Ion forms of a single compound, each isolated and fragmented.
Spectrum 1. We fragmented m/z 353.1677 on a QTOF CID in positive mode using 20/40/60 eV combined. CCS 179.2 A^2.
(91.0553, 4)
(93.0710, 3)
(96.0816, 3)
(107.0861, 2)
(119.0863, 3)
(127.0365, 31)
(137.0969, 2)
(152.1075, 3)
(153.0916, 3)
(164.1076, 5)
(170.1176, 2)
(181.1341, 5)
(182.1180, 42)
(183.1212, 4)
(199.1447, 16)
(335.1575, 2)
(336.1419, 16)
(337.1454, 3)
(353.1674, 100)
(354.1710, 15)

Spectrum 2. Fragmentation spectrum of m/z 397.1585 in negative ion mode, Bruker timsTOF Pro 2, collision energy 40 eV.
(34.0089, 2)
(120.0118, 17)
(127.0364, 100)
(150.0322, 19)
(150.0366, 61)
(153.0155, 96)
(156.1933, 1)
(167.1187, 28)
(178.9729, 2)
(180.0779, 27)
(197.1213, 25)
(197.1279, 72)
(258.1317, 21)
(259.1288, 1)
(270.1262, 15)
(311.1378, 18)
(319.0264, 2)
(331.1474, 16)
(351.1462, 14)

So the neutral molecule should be 352.1604 from 353.1677 as [M+H]+; 352.1603 from 397.1585 as [M+HCOO]-.
Formula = C18H22F2N2O3
Fragments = from the [M+HCOO]- precursor, 197.1279 C10H17N2O2-; 167.1187 C9H15N2O-; 153.0155 C8H3F2O-; 150.0366 C8H5FNO-; 127.0364 C7H5F2-
Smiles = NC(=O)C1CCOC1C1CCN(C(=O)Cc2cccc(F)c2F)CC1
